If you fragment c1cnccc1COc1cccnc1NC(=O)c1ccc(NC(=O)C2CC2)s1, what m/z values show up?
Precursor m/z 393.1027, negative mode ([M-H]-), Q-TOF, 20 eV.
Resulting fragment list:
strong (>30%): 166.0332 [C8H8NOS-] 301.0534 393.1037 [C20H17N4O3S-]
medium (5-30%): 135.0195 [C6H3N2O2-] 215.0159 257.0700
weak (<5%): 226.0624 [C12H8N3O2-]
CCS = 198.1
